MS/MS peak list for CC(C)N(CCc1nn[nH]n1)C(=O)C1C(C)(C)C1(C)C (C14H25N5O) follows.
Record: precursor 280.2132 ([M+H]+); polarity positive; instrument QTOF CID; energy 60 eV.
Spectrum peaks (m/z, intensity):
low abundance, ≤ 5 %: 81.0708 99.0565 107.0873 109.0671 109.0765. less abundant, 5–30 %: 65.0395 67.0559 69.0340 69.0707 72.0812 79.0550 82.0655 91.0548 95.0864 110.0725. abundant, > 30 %: 83.0863 95.0499 97.1023 125.0969.
CCS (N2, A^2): 168.6
